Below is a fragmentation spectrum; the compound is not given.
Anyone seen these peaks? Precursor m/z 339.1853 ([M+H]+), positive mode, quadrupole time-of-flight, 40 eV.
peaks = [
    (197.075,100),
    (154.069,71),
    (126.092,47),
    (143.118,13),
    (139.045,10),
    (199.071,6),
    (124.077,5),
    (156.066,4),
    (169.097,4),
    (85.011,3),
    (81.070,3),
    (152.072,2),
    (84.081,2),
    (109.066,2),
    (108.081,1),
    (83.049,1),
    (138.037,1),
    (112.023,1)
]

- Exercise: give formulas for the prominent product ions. 197.075 C9H13N2OS+; 154.069 C8H12NS+; 143.118 C7H15N2O+; 139.045 C7H9NS+; 126.092 C7H12NO+
- Which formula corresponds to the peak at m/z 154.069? C8H12NS+
- Lost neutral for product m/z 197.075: C7H14N2O
- Assigned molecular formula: C16H26N4O2S
- What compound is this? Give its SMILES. CC(C)c1nc(CCNC(=O)N2CCCC(CC(N)=O)C2)cs1
